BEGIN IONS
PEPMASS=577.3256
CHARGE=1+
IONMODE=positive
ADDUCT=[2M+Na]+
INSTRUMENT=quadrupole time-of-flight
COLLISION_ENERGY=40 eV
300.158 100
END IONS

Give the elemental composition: C16H23NO3. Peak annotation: 300.158 C16H23NNaO3+.
